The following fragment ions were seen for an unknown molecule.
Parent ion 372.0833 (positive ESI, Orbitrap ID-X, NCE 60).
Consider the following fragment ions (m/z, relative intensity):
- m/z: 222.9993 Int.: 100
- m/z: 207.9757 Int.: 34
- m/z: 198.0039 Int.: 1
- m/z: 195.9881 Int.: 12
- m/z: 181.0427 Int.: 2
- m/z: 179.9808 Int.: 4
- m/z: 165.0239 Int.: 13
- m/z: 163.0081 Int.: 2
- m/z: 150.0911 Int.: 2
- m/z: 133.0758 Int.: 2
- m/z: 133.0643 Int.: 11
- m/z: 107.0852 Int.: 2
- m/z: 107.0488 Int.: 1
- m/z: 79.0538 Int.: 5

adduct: [M+H]+
formula: C18H17N3O2S2
smiles: CCc1ccc(C(=O)NC(=S)Nc2nc3ccc(OC)cc3s2)cc1
